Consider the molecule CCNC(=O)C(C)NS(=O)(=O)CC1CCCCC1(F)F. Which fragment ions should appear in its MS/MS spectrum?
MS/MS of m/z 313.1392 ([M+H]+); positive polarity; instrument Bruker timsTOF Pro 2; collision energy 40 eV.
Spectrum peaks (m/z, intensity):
Mz=72.0798; ab=4,
Mz=77.0385; ab=18,
Mz=85.0449; ab=4,
Mz=91.0547; ab=23,
Mz=92.0165; ab=4,
Mz=93.0702; ab=69,
Mz=113.0766; ab=100,
Mz=136.1135; ab=6,
Mz=163.0549; ab=7,
Mz=200.0748; ab=7
